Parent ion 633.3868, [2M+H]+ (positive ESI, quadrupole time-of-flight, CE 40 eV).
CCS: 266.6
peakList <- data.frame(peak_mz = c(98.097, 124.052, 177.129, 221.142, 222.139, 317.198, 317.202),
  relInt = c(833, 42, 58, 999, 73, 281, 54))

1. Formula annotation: C17H24N4O2
2. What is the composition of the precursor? C34H49N8O4+
3. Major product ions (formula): 317.198 C17H25N4O2+; 221.142 C11H17N4O+; 177.129 C12H17O+; 124.052 C5H6N3O+; 98.097 C6H12N+
4. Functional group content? urea; piperidine; furan; pyrazole
5. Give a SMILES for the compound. CCc1ccc(C2CC(C)CCN2C(=O)Nc2cnn(C)c2)o1
6. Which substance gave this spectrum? 2-(5-ethylfuran-2-yl)-4-methyl-N-(1-methyl-1H-pyrazol-4-yl)piperidine-1-carboxamide
